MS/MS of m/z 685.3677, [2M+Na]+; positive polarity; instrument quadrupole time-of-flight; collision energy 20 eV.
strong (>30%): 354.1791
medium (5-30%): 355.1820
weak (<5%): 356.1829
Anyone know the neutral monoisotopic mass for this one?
331.1896
Proposed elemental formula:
C18H25N3O3
Fragmentation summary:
354.1791 C18H25N3NaO3+
